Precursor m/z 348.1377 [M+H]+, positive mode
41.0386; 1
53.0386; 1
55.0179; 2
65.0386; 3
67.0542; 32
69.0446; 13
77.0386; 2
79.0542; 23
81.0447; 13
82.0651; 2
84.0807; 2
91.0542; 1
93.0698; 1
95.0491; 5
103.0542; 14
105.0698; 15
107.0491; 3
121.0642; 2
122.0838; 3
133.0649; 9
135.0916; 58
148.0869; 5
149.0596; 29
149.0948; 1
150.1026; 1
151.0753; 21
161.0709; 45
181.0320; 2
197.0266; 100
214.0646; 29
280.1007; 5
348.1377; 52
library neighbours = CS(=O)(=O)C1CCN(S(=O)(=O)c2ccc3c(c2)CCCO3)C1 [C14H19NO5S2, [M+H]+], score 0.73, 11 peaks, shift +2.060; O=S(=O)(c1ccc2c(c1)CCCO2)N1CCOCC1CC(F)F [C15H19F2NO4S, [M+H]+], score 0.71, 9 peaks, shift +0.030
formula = C17H21N3O3S
fragments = 214.0646 C8H12N3O2S+; 197.0266 C9H9O3S+; 135.0916 C8H11N2+; 79.0542 C6H7+; 67.0542 C5H7+
smiles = CC1Cc2cc(S(=O)(=O)NC3CC(Cn4cccn4)C3)ccc2O1
instrument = Orbitrap ID-X
collision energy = stepped or merged NCE 20/30/60
